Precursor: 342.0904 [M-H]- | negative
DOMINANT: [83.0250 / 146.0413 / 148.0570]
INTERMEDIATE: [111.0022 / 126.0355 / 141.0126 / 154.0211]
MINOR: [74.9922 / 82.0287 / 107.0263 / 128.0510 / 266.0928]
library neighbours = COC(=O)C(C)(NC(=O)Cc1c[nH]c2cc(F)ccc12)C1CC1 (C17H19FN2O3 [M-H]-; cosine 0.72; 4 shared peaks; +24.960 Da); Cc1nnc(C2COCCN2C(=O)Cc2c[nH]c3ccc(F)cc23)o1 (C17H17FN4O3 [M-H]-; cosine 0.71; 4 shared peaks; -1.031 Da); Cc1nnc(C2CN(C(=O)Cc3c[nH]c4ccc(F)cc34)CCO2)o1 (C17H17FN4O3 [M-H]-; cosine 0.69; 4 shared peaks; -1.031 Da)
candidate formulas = C18H10FN7 (-1.4 ppm), C16H19ClFNO4 (-2.9 ppm), C14H19Cl2N5O (+2.9 ppm), C15H16F3N3OS (+3.1 ppm); 81 CHNOPSFCl formulas within 10 ppm
formula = C15H16F3N3OS
rdbe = 8
smiles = CC(=O)Nc1nc(CNc2ccccc2CCC(F)(F)F)cs1
name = N-[4-({[2-(3,3,3-trifluoropropyl)phenyl]amino}methyl)-1,3-thiazol-2-yl]acetamide
instrument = Bruker timsTOF Pro 2
collision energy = 40 eV
ccs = 176.4
